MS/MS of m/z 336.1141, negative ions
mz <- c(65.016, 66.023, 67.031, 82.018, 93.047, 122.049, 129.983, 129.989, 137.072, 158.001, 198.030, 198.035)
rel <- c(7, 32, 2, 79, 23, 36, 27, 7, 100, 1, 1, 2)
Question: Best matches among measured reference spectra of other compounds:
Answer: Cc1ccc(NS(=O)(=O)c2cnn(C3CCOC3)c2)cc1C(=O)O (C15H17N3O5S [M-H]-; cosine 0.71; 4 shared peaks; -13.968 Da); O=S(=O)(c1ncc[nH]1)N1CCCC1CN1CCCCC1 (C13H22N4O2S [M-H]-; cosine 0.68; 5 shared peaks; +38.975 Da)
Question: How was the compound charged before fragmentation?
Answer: [M-H]-
Question: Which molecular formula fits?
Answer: C14H19N5O3S
Question: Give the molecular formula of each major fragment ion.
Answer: 137.072 C7H9N2O-; 93.047 C5H5N2-; 66.023 C3H2N2-; 65.016 C3HN2-
Question: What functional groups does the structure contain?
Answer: sulfonamide, pyridine, pyrrolidine, imidazole
Question: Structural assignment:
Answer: CN(C)c1ncccc1OC1CCN(S(=O)(=O)c2c[nH]cn2)C1
Question: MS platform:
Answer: Bruker timsTOF Pro 2
Question: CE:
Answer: 60 eV
Question: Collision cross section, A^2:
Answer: 178.1
